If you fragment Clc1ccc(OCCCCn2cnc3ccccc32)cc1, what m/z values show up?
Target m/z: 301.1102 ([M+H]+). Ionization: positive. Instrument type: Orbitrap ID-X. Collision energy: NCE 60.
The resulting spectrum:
S, above 30% of base peak: 113.0150 [C6H6Cl+] 118.0523 [C7H6N2+] 119.0601 [C7H7N2+] 139.0056 141.0100 [C7H6ClO+] 173.1074 [C11H13N2+]
M, 5-30%: 55.0540 [C4H7+] 95.0488 [C6H7O+] 105.0444 129.0099 [C6H6ClO+] 145.0758 [C9H9N2+]
W, below 5%: 77.0382 [C6H5+]
